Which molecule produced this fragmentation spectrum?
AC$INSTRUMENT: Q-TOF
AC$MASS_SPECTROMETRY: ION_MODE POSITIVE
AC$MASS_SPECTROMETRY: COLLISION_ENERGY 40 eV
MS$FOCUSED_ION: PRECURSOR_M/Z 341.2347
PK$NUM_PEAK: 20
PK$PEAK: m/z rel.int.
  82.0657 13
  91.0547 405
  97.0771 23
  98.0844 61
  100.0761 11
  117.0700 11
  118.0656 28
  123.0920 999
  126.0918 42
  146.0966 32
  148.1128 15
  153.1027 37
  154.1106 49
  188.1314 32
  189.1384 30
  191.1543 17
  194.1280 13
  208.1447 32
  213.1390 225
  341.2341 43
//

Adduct [M+H]+ -> M = 341.2347 - 1.0073 = 340.2274 Da
Against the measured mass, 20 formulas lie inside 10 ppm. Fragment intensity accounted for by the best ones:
C17H29FN4O2 -0.1 ppm, 87%
C18H33N2O2P -1.6 ppm, 86%
C20H28N4O +3.3 ppm, 98%
C17H32N4OS -6.6 ppm, 87%
C13H25FN10 +7.8 ppm, 91%
C20H28N4O (+3.3 ppm, RDBE 9) gives the best fit to the product ions.
Given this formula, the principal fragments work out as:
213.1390 C14H17N2+, loss of C6H12N2O
208.1447 C11H18N3O+, loss of C9H11N
154.1106 C8H14N2O+, loss of C12H15N2
153.1027 C8H13N2O+, loss of C12H16N2
146.0966 C10H12N+, loss of C10H17N3O
126.0918 C7H12NO+, loss of C13H17N3
123.0920 C7H11N2+, loss of C13H18N2O
98.0844 C5H10N2+, loss of C15H19N2O
91.0547 C7H7+, loss of C13H22N4O; benzyl/tropylium
Bond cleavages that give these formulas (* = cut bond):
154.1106 *C(C)C(=O)N1CCCN(*)CC1
153.1027 *C(=O)C(C)n1nc(C)cc1C
123.0920 *C(C)n1nc(C)cc1C
98.0844 *N1CCCN(*)CC1
Annotation: Cc1cc(C)n(C(C)C(=O)N2CCCN(Cc3ccccc3)CC2)n1, C20H28N4O
